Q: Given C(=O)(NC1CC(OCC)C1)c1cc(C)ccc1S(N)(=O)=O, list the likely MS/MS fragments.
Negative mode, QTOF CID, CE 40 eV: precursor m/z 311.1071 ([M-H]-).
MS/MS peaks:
m/z (Th) & Int. (%) & Annotation \\
77.966 & 3 & NO2S- \\
78.973 & 6 & HNO2S- \\
79.982 & 100 & H2NO2S- \\
106.043 & 3 &  \\
144.045 & 26 & C9H6NO- \\
154.009 & 3 & C7H6O2S- \\
159.056 & 4 &  \\
160.040 & 10 &  \\
160.063 & 4 &  \\
169.021 & 9 & C7H7NO2S- \\
170.028 & 34 & C7H8NO2S- \\
175.087 & 3 &  \\
201.104 & 6 &  \\
208.008 & 54 & C9H6NO3S- \\
223.018 & 5 & C9H7N2O3S- \\
224.028 & 26 & C9H8N2O3S- \\
238.055 & 4 & C11H12NO3S- \\
239.050 & 29 & C10H11N2O3S- \\
265.067 & 50 & C12H13N2O3S- \\
311.108 & 5 & C14H19N2O4S- \\
Ion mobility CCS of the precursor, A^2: 184.6
